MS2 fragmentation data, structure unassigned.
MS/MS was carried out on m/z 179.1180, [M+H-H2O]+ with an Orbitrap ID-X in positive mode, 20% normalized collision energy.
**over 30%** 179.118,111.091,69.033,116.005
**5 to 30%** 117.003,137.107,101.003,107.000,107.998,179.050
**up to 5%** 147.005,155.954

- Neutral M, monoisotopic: 196.1212
- Determine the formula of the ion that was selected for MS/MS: C10H15N2O+
- For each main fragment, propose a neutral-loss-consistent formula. 137.107 C8H13N2+; 111.091 C6H11N2+; 69.033 C4H5O+
- Note: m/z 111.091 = C6H11N2+
- Seeing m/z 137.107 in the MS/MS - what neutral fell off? C2H2O
- Elemental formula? C10H16N2O2
- DBE: 4
- Functional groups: carboxylic acid, pyrazole
- What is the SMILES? Cc1nn(C(C)CC(=O)O)c(C)c1C
- Known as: 3-(3,4,5-Trimethyl-pyrazol-1-yl)-butyric acid
